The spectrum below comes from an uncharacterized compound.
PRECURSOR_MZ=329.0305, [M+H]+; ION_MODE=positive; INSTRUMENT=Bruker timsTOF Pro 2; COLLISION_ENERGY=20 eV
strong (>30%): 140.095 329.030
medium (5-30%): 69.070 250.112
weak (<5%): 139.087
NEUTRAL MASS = 328.0223
PRECURSOR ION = C13H15BrFN2O2+
FRAGMENTS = 250.112 C13H15FN2O2+, 140.095 C7H12N2O+, 139.087 C7H11N2O+
NEUTRAL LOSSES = Br (a bromine radical) to 250.112
FORMULA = C13H14BrFN2O2
RDBE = 7
GROUPS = benzene ring; aryl fluoride; aryl bromide
SMILES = CC(C)(C)c1nnc(COc2ccc(F)cc2Br)o1
